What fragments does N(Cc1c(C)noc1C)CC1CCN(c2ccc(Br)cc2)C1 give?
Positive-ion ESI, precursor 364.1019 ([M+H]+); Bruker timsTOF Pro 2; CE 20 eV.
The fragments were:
above 30% of base peak at m/z 110.061 285.185.
5-30% at m/z 253.035 254.042 255.049 268.158 364.102.
